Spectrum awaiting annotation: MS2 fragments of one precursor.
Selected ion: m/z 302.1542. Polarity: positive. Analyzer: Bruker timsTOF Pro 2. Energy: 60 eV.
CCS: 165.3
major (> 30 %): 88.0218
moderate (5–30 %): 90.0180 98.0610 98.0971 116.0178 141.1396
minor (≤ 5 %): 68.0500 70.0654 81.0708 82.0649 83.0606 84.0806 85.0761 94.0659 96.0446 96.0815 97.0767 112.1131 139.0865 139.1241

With [M+H]+ as the ion type, we get M = 302.1542 - 1.0073 = 301.1469.
At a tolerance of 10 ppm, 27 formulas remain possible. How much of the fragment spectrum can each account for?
C10H24FN3O4S -0.8 ppm, 72%
C13H23N3O3S +3.0 ppm, 93%
C11H25F2N3S2 +3.7 ppm, 72%
C11H20FN7S -5.2 ppm, 85%
C8H21F2N7OS -9.0 ppm, 91%
Result: C13H23N3O3S (+3.0 ppm, RDBE 4). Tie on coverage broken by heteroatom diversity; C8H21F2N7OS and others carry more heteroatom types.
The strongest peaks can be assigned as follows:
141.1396 C8H17N2+, loss of C5H7NO3S
116.0178 C4H6NOS+, loss of C9H18N2O2
98.0971 C6H12N+, loss of C7H12N2O3S
98.0610 C5H8NO+, loss of C8H16N2O2S
88.0218 C3H6NS+, loss of C10H18N2O3
83.0606 C4H7N2+, loss of C9H17NO3S
70.0654 C4H8N+, loss of C9H16N2O3S
Identified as CC(C)(O)CN1CCN(C(=O)CN2CSCC2=O)CC1 (molecular formula C13H23N3O3S).
